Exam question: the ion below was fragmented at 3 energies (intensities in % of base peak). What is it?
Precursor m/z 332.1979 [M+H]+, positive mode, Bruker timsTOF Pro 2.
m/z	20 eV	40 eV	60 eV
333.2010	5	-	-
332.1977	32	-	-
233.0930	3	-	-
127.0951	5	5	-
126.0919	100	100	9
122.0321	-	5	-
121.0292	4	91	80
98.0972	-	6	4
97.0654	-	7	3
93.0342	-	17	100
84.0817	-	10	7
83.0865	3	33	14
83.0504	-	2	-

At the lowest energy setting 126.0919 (C7H12NO+) is the base peak; at the highest, 93.0342 (C6H5O+) is.
Q: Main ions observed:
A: 126.0919 C7H12NO+, 121.0292 C7H5O2+, 93.0342 C6H5O+, 84.0817 C5H10N+, 83.0865 C6H11+
Q: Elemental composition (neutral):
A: C18H25N3O3
Q: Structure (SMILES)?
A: C(=O)(c1cccc(O)c1)N1CCN(C(=O)N2CCC(C)CC2)CC1
Q: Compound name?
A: 3-[4-(4-methylpiperidine-1-carbonyl)piperazine-1-carbonyl]phenol
